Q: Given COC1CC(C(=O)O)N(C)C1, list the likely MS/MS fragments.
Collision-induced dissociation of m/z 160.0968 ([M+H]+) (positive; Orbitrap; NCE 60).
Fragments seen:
high: 82.0648
mid: 67.0413
low: 42.0337 / 55.0540 / 65.0383 / 69.0332 / 80.0492 / 83.0726
